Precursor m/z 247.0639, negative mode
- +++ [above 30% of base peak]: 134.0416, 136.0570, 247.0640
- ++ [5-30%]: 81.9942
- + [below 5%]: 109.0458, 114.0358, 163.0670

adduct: [M-H]-
candidate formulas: C11H9FN4O2 (+0.9 ppm), C13H13ClN2O (-1.9 ppm), C8H15F3O3S (+7.2 ppm), C11H18ClO2P (-8.5 ppm); 22 CHNOPSFCl formulas within 10 ppm
formula: C11H9FN4O2
fragments: 136.0570 C8H7FN-; 134.0416 C8H5FN-
groups: amide; benzene ring; aryl fluoride
name: 5-(6-fluoro-2,3-dihydro-1H-indole-1-carbonyl)-2,3-dihydro-1H-1,2,4-triazol-3-one
smiles: O=C(c1nc(=O)[nH][nH]1)N1CCc2ccc(F)cc21
instrument: Bruker timsTOF Pro 2
collision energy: 20/40/60 eV combined
ccs: 154.5
